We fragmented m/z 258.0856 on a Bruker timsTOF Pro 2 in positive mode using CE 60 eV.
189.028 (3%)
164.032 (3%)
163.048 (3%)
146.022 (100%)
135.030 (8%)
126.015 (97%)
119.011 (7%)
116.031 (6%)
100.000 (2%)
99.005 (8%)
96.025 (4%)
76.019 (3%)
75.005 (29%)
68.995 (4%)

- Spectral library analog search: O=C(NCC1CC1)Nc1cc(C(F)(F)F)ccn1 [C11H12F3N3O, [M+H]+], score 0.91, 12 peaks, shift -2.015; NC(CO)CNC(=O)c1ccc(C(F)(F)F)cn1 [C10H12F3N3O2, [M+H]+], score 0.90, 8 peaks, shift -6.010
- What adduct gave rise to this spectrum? [M+H]+
- Formulas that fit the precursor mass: C7H12N7O2P (-2.7 ppm), C11H10F3N3O (+2.8 ppm), C8H12ClN7O (-3.4 ppm), C14H9F2N3 (+7.3 ppm), C6H17ClN5O2P (-9.8 ppm); 21 CHNOPSFCl formulas within 10 ppm
- Top-ranked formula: C11H10F3N3O
- Report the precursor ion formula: C11H11F3N3O+
- Annotated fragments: 146.022 C6H3F3N+; 126.015 C6H2F2N+; 68.995 CF3+
- What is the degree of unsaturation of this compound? 7
- Can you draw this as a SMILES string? CC(C)(C#N)C(=O)Nc1cc(C(F)(F)F)ccn1
- Structure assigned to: 2-cyano-2,2-dimethyl-N-[4-(trifluoromethyl)pyridin-2-yl]acetamide
